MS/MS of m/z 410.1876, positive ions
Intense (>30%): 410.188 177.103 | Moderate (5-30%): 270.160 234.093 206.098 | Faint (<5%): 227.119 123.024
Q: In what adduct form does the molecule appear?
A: [M+H]+
Q: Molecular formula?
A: C23H24FN3O3
Q: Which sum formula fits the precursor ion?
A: C23H25FN3O3+
Q: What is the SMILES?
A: O=C(Nc1ccc(N2CCCC2=O)cc1)C1CCN(C(=O)c2ccc(F)cc2)CC1
Q: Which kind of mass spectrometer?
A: Bruker timsTOF Pro 2
Q: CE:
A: 20 eV
Q: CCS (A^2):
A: 187.7
